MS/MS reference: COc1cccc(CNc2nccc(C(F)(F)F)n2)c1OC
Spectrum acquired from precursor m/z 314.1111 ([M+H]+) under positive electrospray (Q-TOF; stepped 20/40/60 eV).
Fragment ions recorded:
65.039,2 77.039,4(C6H5+) 91.055,27(C7H7+) 121.066,3 123.081,3(C8H11O+) 135.045,37(C8H7O2+)
136.052,100 151.076,69(C9H11O2+) 176.043,7(C6H5F3N3+)
